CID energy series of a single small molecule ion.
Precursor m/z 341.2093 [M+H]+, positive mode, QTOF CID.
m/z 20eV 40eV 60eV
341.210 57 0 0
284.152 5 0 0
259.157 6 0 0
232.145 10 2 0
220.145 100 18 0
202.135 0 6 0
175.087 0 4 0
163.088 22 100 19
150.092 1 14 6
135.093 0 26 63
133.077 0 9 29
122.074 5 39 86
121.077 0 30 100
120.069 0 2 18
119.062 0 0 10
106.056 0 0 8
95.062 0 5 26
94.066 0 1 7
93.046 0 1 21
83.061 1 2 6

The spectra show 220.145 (C12H18N3O+) as the strongest signal at low energy, with 121.077 (C7H9N2+) taking its place at high energy.
{"formula": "C18H24N6O", "smiles": "Cc1cnc(NCC2CCC(=O)N(C3CC3)C2c2nccn2C)nc1"}
